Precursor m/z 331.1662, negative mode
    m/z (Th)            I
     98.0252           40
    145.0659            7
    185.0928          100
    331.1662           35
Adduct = [M-H]-
Candidate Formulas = C18H24N2O4 (-0.4 ppm), C11H21FN8O3 (+4.2 ppm), C16H23F3N2O2 (+7.0 ppm); 36 CHNOPSFCl formulas within 10 ppm
Formula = C18H24N2O4
Groups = amide, lactam, alcohol, methoxy, benzene ring
Smiles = c12ccccc1CC(CO)(NC(=O)C1CC(=O)N(CCOC)C1)C2
Instrument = Bruker timsTOF Pro 2
Collision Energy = stepped 20/40/60 eV
Ccs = 185.9
